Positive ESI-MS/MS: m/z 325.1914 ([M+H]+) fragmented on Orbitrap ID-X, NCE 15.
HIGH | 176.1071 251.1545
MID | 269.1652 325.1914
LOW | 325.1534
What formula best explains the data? C20H24N2O2. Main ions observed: 269.1652 C17H21N2O+, 251.1545 C17H19N2+, 176.1071 C11H14NO+. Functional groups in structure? amide; benzene ring. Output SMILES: N(CCN(C(=O)CC)c1ccccc1)(C(=O)CC)c1ccccc1. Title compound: N-phenyl-N-[2-(propionylanilino)ethyl]propanamide.
